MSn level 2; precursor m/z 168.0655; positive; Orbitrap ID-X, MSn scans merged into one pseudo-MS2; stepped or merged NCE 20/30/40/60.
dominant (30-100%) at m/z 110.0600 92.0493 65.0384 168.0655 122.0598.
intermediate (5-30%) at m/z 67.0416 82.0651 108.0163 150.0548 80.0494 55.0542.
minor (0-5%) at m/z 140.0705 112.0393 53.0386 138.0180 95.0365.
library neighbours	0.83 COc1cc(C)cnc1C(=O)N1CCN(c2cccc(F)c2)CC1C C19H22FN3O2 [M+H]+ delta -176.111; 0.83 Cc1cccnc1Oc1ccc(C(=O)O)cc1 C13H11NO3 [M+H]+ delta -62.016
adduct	[M+H]+
neutral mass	167.0582
candidate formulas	C8H9NO3 (-0.1 ppm), C6H11F2NS (+1.2 ppm)
formula	C8H9NO3
fragments	150.0548 C8H8NO2+, 122.0598 C7H8NO+, 110.0600 C6H8NO+, 92.0493 C6H6N+, 82.0651 C5H8N+
groups	carboxylic acid; methoxy; pyridine
smiles	COc1cc(C)cnc1C(=O)O
